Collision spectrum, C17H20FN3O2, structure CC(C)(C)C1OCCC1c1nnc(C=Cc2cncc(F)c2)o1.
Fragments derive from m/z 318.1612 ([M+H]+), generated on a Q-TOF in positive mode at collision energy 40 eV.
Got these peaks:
strong (>30%): 165.0461 147.0358 137.0513 110.0404
medium (5-30%): 318.1616 232.0874 218.0725 164.0625 149.0509 138.0353 135.0485 122.0406 120.0252 117.0451 96.0250 83.0289
CCS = 193.4
